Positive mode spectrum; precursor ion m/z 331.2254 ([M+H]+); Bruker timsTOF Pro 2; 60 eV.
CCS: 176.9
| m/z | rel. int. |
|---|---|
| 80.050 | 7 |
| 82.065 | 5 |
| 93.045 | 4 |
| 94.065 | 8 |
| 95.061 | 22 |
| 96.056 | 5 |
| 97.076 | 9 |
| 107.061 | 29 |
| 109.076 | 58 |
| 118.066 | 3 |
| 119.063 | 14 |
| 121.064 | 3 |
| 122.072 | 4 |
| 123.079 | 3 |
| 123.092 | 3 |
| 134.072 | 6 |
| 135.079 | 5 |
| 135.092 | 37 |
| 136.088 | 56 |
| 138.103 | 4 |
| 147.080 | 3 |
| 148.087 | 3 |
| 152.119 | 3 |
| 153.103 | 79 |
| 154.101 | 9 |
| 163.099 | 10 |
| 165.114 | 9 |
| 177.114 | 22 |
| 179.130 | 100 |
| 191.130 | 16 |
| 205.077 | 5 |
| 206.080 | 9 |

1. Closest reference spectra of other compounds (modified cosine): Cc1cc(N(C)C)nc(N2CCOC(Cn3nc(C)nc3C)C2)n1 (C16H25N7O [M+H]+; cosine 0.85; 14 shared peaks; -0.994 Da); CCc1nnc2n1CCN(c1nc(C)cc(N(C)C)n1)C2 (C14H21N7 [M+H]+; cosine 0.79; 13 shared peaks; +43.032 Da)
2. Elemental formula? C17H26N6O
3. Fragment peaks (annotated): 179.130 C9H15N4+; 153.103 C8H13N2O+; 136.088 C7H10N3+; 135.092 C8H11N2+; 109.076 C6H9N2+
4. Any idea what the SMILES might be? N(C)(C)c1cc(C)nc(N2CCOC(Cn3nc(C)cc3C)C2)n1
